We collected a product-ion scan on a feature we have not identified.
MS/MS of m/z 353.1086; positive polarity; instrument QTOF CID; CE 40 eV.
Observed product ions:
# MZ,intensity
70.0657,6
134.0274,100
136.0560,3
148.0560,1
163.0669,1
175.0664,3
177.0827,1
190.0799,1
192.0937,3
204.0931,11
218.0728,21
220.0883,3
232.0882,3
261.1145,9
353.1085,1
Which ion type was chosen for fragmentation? [M+H]+
Proposed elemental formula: C15H17FN4O3S
Calculate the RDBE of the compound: 9
Which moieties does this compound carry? amide, sulfonamide, benzene ring, pyrazole, aryl fluoride
Name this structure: 2-(1,1-dioxo-1lambda6,2-thiazolidin-2-yl)-N-[1-(2-fluorophenyl)-5-methyl-1H-pyrazol-4-yl]acetamide
Which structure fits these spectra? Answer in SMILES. c1nn(-c2ccccc2F)c(C)c1NC(=O)CN1CCCS1(=O)=O
